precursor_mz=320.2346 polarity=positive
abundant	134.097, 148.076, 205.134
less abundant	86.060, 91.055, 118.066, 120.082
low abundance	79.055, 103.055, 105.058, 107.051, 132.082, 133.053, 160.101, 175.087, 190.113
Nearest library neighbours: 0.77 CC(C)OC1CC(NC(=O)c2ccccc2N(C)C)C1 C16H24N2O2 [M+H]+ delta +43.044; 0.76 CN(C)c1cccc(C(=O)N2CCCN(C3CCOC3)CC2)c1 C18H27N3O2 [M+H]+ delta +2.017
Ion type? [M+H]+
So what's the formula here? C18H29N3O2
Deduced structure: CC1CN(CCN(C)C(=O)c2ccccc2N(C)C)CC(C)O1
MS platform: Bruker timsTOF Pro 2
Which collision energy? 40 eV
Collision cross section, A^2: 177.2
